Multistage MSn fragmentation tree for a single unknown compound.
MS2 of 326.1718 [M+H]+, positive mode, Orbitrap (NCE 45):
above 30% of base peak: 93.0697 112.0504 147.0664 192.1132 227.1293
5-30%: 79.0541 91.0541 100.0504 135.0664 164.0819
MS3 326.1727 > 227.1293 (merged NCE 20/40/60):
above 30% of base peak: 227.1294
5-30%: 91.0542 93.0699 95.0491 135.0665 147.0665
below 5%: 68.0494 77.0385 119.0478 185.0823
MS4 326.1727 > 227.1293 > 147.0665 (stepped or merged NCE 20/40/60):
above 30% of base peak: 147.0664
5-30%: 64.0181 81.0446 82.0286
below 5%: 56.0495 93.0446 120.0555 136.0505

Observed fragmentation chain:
C16H20N7O+ -(C3H5N3O)-> C13H15N4+ -(C6H8)-> C7H7N4+
formula	C16H19N7O
smiles	Cn1c(C2C(C3CC3)CCN2c2ncnn3cccc23)n[nH]c1=O
